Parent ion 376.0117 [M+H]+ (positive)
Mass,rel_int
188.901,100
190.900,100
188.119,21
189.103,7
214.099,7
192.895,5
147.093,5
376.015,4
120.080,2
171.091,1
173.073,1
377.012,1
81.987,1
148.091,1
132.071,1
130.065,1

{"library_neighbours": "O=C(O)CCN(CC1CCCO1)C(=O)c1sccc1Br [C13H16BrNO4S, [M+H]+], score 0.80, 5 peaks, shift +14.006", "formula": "C16H14BrN3OS", "smiles": "Brc1ccsc1C(=O)Nc1cc(C)nn1-c1ccc(C)cc1", "instrument": "Bruker timsTOF Pro 2", "collision_energy": "40 eV", "ccs": "173.7"}
